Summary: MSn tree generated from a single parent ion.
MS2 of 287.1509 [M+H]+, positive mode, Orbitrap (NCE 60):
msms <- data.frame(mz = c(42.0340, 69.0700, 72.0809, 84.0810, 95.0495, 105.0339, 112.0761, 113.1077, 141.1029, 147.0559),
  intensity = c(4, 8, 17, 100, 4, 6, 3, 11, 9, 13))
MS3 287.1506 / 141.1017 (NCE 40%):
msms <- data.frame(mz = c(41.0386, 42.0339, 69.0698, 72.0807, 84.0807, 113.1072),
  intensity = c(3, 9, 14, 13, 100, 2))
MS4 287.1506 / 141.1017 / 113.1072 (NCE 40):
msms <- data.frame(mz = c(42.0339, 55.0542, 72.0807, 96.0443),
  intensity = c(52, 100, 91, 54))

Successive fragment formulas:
C15H19N4O2+, minus C8H6N2O gives C7H13N2O+, minus CO gives C6H13N2+
1. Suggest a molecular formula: C15H18N4O2
2. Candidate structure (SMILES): CC1(C)CNC(=O)C1NCc1nnc(-c2ccccc2)o1
